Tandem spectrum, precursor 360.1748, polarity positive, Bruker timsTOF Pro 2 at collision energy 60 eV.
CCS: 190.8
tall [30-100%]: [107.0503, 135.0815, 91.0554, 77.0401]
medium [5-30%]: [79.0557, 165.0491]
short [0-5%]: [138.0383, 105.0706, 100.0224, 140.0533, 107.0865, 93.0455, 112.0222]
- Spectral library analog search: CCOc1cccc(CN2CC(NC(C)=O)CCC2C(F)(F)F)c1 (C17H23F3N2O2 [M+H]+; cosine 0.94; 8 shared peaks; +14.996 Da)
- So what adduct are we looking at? [M+H]+
- Formulas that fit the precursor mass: C19H25N3O2S (+2.2 ppm), C24H22FNO (-2.8 ppm), C13H25ClF3N5O (-6.8 ppm); 64 CHNOPSFCl formulas within 10 ppm
- Give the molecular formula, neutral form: C19H25N3O2S
- Formula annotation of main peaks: 135.0815 C9H11O+; 107.0503 C7H7O+; 91.0554 C7H7+; 79.0557 C6H7+; 77.0401 C6H5+
- Are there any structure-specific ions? 91.0554 = benzyl/tropylium, 77.0401 = phenyl
- What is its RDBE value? 9
- Elucidated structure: CCOc1cccc(CN2CCC(NC(C)=O)(c3nc(C)cs3)C2)c1
